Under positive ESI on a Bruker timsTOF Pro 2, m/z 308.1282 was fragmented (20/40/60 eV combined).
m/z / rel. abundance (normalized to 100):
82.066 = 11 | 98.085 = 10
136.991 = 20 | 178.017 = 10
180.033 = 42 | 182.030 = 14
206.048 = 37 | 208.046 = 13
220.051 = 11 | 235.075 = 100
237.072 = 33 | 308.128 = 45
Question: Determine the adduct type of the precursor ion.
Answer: [M+H]+
Question: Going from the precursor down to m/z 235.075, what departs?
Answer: C3H7NO
Question: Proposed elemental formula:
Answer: C14H18ClN5O
Question: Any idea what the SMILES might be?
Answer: CCNC(=O)CN1CCN(c2ncc(C#N)cc2Cl)CC1
